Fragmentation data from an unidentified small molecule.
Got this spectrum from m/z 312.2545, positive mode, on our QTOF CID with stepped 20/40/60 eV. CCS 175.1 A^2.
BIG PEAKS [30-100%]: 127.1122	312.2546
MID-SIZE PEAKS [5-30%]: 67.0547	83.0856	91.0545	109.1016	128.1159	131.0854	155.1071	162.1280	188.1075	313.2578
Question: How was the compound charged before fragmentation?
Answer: [M+H]+
Question: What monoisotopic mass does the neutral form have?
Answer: 311.2460
Question: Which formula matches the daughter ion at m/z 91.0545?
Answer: C7H7+
Question: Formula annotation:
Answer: C18H33NO3
Question: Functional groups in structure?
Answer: amide; methoxy
Question: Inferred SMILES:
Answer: COCCC1CCCCN(C(=O)C(C)(C)C2CCOCC2)C1
